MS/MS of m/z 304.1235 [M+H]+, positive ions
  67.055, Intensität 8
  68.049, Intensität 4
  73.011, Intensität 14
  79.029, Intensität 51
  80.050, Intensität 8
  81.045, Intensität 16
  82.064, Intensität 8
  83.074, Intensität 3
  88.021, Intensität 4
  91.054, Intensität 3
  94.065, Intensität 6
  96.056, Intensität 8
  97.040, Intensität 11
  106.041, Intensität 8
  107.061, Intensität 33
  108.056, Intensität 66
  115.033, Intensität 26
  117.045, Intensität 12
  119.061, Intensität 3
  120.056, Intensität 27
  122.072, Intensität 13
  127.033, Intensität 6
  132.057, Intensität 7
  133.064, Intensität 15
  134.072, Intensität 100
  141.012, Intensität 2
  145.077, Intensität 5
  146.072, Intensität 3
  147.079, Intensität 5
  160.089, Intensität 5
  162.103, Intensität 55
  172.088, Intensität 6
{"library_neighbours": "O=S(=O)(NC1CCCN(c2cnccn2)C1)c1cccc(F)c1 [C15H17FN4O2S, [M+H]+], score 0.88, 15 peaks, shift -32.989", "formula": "C14H17N5OS", "fragments": "162.103 C9H12N3+; 134.072 C7H8N3+; 108.056 C5H6N3+; 107.061 C6H7N2+; 79.029 C4H3N2+", "smiles": "Cc1cnc(NC(=O)C2CCCN(c3cnccn3)C2)s1", "name": "N-(5-methyl-1,3-thiazol-2-yl)-1-(pyrazin-2-yl)piperidine-3-carboxamide", "instrument": "Bruker timsTOF Pro 2", "collision_energy": "60 eV", "ccs": "166.6"}
